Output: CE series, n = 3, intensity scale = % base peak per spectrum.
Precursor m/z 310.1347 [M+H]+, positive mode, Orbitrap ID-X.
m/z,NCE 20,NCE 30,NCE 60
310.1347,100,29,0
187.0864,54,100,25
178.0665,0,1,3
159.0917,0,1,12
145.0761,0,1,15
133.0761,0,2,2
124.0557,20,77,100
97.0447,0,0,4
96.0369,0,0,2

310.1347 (C18H17FN3O+) dominates at low energy and 124.0557 (C7H7FN+) at high energy.
{"fragments": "187.0864 C11H11N2O+; 159.0917 C10H11N2+; 145.0761 C9H9N2+; 124.0557 C7H7FN+", "formula": "C18H16FN3O", "smiles": "Cn1c(C2CC(=O)N(c3ccc(F)cc3)C2)nc2ccccc21"}
